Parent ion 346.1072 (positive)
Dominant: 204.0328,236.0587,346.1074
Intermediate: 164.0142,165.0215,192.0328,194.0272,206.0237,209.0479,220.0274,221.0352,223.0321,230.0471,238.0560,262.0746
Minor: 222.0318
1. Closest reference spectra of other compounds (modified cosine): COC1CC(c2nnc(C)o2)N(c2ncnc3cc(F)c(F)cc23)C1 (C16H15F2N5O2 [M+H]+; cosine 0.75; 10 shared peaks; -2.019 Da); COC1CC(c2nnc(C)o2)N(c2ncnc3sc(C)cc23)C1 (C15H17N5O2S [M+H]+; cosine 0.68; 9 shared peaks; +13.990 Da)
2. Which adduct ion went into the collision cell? [M+H]+
3. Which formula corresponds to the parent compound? C16H16ClN5O2
4. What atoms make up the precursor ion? C16H17ClN5O2+
5. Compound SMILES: COC1CC(c2nnc(C)o2)N(c2ncnc3cc(Cl)ccc23)C1
6. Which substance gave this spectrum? 7-chloro-4-[(2R,4S)-4-methoxy-2-(5-methyl-1,3,4-oxadiazol-2-yl)pyrrolidin-1-yl]quinazoline
7. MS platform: Bruker timsTOF Pro 2
8. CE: stepped 20/40/60 eV
9. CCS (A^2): 181.1
